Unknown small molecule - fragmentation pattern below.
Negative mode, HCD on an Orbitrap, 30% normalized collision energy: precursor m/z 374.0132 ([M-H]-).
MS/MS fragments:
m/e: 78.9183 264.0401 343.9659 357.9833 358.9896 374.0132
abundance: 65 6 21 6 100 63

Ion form [M-H]-; neutral M computed as 374.0132 + 1.0073 = 375.0205.
Allowing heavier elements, C16H14BrN3O3 fits at -3.7 ppm (RDBE 11).
Proposed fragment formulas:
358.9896 C15H10BrN3O3-, loss of a methyl radical (CH3)
357.9833 C15H9BrN3O3-, loss of CH4
343.9659 C14H7BrN3O3-, loss of C2H6
78.9183 Br-, loss of C16H13N3O3; bromide
Bond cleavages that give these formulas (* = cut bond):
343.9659 *Oc1cc2ncnc(Nc3ccc(O)c(Br)c3)c2cc1O*
The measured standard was WHI-P154 (C16H14BrN3O3), SMILES COc1cc2ncnc(Nc3ccc(O)c(Br)c3)c2cc1OC.
Which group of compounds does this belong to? Organoheterocyclic compounds > Diazanaphthalenes > Benzodiazines
